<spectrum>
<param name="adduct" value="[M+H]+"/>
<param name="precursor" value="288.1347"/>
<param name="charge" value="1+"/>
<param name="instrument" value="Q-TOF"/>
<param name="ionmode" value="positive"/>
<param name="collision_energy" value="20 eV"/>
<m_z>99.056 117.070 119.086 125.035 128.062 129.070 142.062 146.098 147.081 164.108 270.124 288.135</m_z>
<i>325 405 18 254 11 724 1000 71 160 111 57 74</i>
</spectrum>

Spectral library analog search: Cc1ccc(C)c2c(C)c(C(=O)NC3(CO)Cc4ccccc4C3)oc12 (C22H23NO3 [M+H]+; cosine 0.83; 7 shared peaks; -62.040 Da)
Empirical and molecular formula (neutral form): C15H17N3O3
Major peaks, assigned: 142.062 C5H8N3O2+; 129.070 C10H9+; 117.070 C9H9+
Translate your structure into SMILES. Cc1cc(NC(=O)NC2(CO)Cc3ccccc3C2)no1
Identified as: 1-[2-(hydroxymethyl)-2,3-dihydro-1H-inden-2-yl]-3-(5-methyl-1,2-oxazol-3-yl)urea
